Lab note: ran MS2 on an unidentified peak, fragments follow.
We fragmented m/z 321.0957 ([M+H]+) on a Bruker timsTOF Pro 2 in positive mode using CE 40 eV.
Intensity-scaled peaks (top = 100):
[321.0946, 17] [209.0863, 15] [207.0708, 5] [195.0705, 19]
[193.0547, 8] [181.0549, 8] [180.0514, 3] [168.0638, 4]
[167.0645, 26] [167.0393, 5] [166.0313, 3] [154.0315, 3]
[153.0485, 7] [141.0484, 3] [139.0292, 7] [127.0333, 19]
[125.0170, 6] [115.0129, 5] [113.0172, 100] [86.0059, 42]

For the [M+H]+ case the neutral comes to 321.0957 - 1.0073 = 320.0884 Da.
The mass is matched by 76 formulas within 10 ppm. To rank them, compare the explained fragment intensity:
C13H16N6S2 +2.0 ppm, 98%
C10H17FN6OS2 -1.6 ppm, 96%
C11H18FN4O2PS +3.8 ppm, 96%
C10H20ClF2N2O3P +5.0 ppm, 96%
Rather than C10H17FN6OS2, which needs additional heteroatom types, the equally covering C13H16N6S2 is selected (+2.0 ppm, RDBE 9).
So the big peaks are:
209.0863 C9H13N4S+, loss of C4H4N2S
195.0705 C8H11N4S+, loss of C5H6N2S
193.0547 C8H9N4S+, loss of C5H8N2S
167.0645 C8H11N2S+, loss of C5H6N4S
127.0333 C5H7N2S+, loss of C8H10N4S
113.0172 C4H5N2S+, loss of C9H12N4S
86.0059 C3H4NS+, loss of C10H13N5S
Likely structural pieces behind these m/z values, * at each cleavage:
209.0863 *CN(CC(*)C)c1nn2cc(C)nc2s1
167.0645 *CCN(c1nccs1)C(C)C*
113.0172 *CN(*)c1nccs1
86.0059 *c1nccs1
The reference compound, Cc1cn2nc(N3CCN(c4nccs4)C(C)C3)sc2n1, has the formula C13H16N6S2.
